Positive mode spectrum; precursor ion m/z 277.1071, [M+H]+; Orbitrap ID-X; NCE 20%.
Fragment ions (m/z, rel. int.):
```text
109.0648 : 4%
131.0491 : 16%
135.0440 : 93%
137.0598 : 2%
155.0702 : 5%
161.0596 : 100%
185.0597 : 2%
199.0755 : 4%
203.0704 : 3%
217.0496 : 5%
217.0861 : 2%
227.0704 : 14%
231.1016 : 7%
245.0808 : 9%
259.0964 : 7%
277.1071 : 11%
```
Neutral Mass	276.0998
Precursor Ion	C15H17O5+
Fragments	161.0596 C10H9O2+, 135.0440 C8H7O2+, 131.0491 C9H7O+
Diagnostic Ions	135.0440 = methylenedioxybenzyl or methoxybenzoyl
Formula	C15H16O5
Rdbe	8
Class	Phenylpropanoids and polyketides > Kavalactones
Np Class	Shikimates and Phenylpropanoids > Styrylpyrones > Kavalactones and derivatives
Groups	lactone; methoxy; benzene ring
Smiles	COC1=CC(=O)OC(CCc2ccc3c(c2)OCO3)C1
Name	Dihydromethysticin
